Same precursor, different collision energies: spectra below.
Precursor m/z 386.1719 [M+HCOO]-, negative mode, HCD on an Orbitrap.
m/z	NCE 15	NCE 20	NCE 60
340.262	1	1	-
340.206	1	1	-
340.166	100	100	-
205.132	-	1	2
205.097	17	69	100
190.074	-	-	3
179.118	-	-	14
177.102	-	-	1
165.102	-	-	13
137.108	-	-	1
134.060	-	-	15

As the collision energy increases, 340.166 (C19H22N3O3-) gives way to 205.097 (C11H13N2O2-) as the dominant ion.
Q: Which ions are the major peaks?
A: 340.166 C19H22N3O3-; 205.097 C11H13N2O2-; 179.118 C10H15N2O-; 165.102 C9H13N2O-; 134.060 C8H8NO-
Q: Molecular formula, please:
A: C19H23N3O3
Q: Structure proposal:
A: CC(=O)c1cccc(NC(=O)Cn2c(C)nc(C(C)(C)C)cc2=O)c1
